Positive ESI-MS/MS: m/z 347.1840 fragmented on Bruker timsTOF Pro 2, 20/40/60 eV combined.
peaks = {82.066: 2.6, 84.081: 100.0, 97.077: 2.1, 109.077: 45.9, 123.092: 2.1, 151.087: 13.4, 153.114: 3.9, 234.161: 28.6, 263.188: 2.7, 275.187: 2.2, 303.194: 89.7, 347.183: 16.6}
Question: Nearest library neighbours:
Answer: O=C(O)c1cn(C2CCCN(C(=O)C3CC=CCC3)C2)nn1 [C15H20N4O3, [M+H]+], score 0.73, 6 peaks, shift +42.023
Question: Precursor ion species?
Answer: [M+H]+
Question: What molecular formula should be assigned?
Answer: C16H22N6O3
Question: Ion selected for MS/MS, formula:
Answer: C16H23N6O3+
Question: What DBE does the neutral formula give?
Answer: 9
Question: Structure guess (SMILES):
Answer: Cc1nn(C)cc1CCC(=O)N1CCCC(n2cc(C(=O)O)nn2)C1
Question: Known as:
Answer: 1-{1-[3-(1,3-dimethyl-1H-pyrazol-4-yl)propanoyl]piperidin-3-yl}-1H-1,2,3-triazole-4-carboxylic acid
